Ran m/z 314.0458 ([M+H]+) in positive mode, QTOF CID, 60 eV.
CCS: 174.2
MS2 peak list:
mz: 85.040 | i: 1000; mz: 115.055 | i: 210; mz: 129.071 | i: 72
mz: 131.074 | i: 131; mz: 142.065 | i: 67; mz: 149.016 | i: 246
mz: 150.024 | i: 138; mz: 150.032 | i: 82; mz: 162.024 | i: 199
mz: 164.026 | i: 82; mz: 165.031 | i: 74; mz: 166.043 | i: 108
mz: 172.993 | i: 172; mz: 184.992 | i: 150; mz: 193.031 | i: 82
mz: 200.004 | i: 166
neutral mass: 313.0385
precursor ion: C13H14Cl2N3O2+
fragments: 149.016 C9H6Cl+; 115.055 C9H7+; 85.040 C3H5N2O+
formula: C13H13Cl2N3O2
smiles: O=C1NCC(C(=O)N2CCc3c(ccc(Cl)c3Cl)C2)N1
